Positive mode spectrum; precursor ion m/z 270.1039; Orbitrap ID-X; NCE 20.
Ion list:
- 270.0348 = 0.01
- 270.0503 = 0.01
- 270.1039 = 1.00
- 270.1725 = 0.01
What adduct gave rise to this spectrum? [M+H]+. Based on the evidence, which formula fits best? C15H12FN3O.
